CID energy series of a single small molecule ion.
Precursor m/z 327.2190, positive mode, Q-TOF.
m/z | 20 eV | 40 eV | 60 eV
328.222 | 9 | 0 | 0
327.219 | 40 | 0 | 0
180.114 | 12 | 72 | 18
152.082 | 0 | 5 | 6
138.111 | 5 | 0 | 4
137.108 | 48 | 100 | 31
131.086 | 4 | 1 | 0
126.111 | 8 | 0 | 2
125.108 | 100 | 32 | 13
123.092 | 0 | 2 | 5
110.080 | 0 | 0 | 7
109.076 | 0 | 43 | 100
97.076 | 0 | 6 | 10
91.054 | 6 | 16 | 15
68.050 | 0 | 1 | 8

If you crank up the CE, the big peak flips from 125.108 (C7H13N2+) to 109.076 (C6H9N2+).
ADDUCT: [M+H]+
FRAGMENTS: 180.114 C9H14N3O+; 137.108 C8H13N2+; 125.108 C7H13N2+; 109.076 C6H9N2+; 97.076 C5H9N2+; 91.054 C7H7+
FORMULA: C19H26N4O
SMILES: CCn1nc(C)c(CNC(=O)N2CC(C)C2c2ccccc2)c1C
